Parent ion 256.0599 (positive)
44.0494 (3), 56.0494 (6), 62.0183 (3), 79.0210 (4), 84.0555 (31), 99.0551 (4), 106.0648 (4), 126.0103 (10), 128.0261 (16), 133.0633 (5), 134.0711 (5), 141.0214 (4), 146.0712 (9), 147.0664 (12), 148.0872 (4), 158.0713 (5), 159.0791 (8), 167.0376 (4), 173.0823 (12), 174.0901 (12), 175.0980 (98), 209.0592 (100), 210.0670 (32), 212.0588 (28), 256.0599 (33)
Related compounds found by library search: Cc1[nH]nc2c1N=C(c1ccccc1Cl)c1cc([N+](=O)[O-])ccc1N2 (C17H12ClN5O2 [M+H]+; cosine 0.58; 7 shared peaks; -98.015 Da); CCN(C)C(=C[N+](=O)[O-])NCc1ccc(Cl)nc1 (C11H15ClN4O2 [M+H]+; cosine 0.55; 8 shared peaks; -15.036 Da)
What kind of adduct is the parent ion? [M+H]+
Best-fit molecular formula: C9H10ClN5O2
What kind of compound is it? Organonitrogen compounds / Guanidines
What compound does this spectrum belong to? Imidacloprid
SMILES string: [O-][N+](=O)NC1=NCCN1Cc1ccc(Cl)nc1
MS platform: Orbitrap ID-X
Which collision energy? NCE 15/20/60 merged
